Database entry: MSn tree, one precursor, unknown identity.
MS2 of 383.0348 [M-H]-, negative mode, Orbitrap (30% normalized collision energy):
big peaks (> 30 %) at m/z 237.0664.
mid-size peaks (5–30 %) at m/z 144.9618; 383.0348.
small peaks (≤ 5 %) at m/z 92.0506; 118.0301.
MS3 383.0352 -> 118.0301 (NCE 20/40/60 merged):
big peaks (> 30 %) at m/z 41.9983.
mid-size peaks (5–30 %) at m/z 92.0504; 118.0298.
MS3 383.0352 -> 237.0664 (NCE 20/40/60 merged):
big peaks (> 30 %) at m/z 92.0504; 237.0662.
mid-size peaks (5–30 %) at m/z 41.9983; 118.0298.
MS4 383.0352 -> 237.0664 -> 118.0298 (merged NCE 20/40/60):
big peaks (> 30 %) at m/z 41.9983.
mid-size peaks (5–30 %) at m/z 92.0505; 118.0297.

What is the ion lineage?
C20H13Cl2N2O2- -(C13H9Cl2NO)-> C7H4NO-
C20H13Cl2N2O2- -(C6H4Cl2)-> C14H9N2O2- -(C7H5NO)-> C7H4NO-
State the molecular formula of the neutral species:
C20H14Cl2N2O2
Proposed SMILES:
O=C(Nc1ccccc1)c1ccc(NC(=O)c2ccc(Cl)cc2Cl)cc1
